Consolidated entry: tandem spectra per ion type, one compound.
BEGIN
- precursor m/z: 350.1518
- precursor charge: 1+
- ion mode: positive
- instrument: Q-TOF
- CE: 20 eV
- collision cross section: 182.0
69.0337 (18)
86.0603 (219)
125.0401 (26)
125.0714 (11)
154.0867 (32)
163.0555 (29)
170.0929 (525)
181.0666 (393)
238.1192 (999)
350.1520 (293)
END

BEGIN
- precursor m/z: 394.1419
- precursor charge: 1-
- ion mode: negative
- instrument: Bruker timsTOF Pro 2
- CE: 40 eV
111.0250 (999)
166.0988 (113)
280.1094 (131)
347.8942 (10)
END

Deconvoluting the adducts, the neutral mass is 349.1445 from 350.1518 as [M+H]+, 349.1437 from 394.1419 as [M+HCOO]-.
- Molecular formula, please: C17H20FN3O4
- Which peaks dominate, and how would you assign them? from the [M+HCOO]- precursor, 280.1094 C16H14N3O2-; 166.0988 C8H12N3O-; 111.0250 C6H4FO-
- Assigned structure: Cc1noc(C2CC(O)CN2C(=O)CCCOc2ccc(F)cc2)n1
- Identified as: 4-(4-fluorophenoxy)-1-[(2R,4R)-4-hydroxy-2-(3-methyl-1,2,4-oxadiazol-5-yl)pyrrolidin-1-yl]butan-1-one
